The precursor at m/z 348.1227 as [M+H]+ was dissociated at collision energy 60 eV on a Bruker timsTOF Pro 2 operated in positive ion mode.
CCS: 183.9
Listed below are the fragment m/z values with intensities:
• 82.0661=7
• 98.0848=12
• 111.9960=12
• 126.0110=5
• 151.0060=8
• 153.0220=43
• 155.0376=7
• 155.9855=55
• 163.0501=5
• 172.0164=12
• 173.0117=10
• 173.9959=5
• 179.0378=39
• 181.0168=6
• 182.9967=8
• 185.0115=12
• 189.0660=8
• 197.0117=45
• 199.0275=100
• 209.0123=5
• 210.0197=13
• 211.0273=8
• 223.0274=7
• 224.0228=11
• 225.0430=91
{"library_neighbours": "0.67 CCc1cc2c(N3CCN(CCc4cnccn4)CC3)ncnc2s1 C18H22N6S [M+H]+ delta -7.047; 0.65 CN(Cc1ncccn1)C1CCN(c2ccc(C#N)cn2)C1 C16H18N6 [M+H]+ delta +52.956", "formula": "C16H18ClN5O2", "precursor_ion": "C16H19ClN5O2+", "fragments": "225.0430 C10H10ClN2O2+; 199.0275 C8H8ClN2O2+; 197.0117 C8H6ClN2O2+; 155.9855 C6H3ClNO2+; 153.0220 C7H6ClN2+", "rdbe": "10", "smiles": "O=C(O)c1cnc(N2CCN(CCc3cnccn3)CC2)c(Cl)c1"}
